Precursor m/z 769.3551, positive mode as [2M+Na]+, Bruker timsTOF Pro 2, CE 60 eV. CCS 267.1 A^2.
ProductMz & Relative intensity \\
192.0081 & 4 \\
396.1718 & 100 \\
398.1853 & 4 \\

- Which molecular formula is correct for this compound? C20H27N3O2S
- Identify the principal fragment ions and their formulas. 396.1718 C20H27N3NaO2S+
- What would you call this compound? 3-[2-(4-benzyl-2-methyl-1,4-diazepan-1-yl)-2-oxoethyl]-4,5-dimethyl-2,3-dihydro-1,3-thiazol-2-one
- Structure, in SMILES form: Cc1sc(=O)n(CC(=O)N2CCCN(Cc3ccccc3)CC2C)c1C
